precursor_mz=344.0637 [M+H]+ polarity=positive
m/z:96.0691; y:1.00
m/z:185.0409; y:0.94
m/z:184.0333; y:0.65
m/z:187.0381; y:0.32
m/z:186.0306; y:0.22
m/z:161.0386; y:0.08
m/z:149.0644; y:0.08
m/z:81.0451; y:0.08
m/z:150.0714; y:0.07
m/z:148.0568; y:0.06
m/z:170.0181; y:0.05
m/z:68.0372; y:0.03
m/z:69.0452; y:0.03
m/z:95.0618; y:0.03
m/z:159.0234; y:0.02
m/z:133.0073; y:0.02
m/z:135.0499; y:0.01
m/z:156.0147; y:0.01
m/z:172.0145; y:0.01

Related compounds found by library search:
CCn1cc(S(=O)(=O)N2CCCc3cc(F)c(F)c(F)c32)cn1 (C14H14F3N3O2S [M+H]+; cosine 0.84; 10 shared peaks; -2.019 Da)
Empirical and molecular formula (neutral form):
C14H15ClFN3O2S
Inferred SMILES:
c1(Cl)ccc(F)c2c1CCCN2S(=O)(=O)c1cnn(CC)c1
What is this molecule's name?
5-chloro-1-[(1-ethyl-1H-pyrazol-4-yl)sulfonyl]-8-fluoro-1,2,3,4-tetrahydroquinoline
Instrument:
Bruker timsTOF Pro 2
Which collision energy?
40 eV
CCS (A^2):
177.6
